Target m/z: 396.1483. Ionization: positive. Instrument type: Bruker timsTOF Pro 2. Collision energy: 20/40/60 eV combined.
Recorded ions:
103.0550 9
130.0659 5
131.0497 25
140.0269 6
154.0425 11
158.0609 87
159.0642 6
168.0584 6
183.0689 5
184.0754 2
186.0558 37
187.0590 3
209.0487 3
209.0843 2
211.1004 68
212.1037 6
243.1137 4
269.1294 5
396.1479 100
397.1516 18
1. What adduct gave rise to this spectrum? [M+H]+
2. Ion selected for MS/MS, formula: C22H23ClN3O2+
3. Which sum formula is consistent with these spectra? C22H22ClN3O2
4. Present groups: amide; aniline nitrogen; benzene ring; pyridine; aryl chloride
5. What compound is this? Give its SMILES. O=C(Cc1cc2ccccc2c(=O)[nH]1)N1CCCN(c2ccccc2Cl)CC1
